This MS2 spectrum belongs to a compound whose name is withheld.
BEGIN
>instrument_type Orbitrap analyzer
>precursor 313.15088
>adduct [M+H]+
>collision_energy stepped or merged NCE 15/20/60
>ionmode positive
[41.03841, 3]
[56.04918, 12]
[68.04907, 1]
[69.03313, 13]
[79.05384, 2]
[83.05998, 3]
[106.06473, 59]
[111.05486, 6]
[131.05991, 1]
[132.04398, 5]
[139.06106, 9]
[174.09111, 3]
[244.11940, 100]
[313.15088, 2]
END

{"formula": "C14H16N8O", "smiles": "O=C(CCCn1cnnn1)Nc1ccc(Cn2cncn2)cc1"}
